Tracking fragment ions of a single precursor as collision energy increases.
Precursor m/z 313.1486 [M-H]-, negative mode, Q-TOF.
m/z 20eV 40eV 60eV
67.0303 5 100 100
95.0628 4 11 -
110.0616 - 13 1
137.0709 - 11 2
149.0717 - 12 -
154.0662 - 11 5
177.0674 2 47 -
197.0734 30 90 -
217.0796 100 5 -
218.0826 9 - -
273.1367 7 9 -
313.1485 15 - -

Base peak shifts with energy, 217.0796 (C9H11F2N2O2-) first, then 67.0303 (C3H3N2-) at the top of the ramp.
MolecularFormula: C14H20F2N4O2. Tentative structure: CCn1nccc1C(=O)N1CCCCC1C(=O)NCC(F)F. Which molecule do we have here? (2S)-N-(2,2-difluoroethyl)-1-(1-ethyl-1H-pyrazole-5-carbonyl)piperidine-2-carboxamide.
